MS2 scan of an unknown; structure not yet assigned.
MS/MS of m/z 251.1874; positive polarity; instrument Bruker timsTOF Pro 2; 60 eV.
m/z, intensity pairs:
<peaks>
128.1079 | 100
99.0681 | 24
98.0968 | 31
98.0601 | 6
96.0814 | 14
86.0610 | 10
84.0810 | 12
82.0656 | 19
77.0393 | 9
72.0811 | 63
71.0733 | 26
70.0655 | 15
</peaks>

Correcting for [M+H]+, the parent compound comes out at 251.1874 - 1.0073 = 250.1801 Da.
Candidates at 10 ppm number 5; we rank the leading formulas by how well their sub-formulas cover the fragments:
C13H22N4O +3.0 ppm, 100%
C10H23FN4O2 -1.5 ppm, 88%
C11H27N2O2P -3.6 ppm, 85%
Formula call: C13H22N4O | +3.0 ppm | RDBE 5
Taking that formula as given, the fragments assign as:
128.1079 C7H14NO+, loss of C6H9N3
98.0968 C6H12N+, loss of C7H11N3O
96.0814 C6H10N+, loss of C7H13N3O
82.0656 C5H8N+, loss of C8H15N3O
72.0811 C4H10N+, loss of C9H13N3O
71.0733 C4H9N+, loss of C9H14N3O
70.0655 C4H8N+, loss of C9H15N3O
Fragment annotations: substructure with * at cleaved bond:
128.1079 *CN1CCOCC(C)C1
ID: CC1COCCN(Cc2nnc(C3CC3)n2C)C1  FORMULA: C13H22N4O
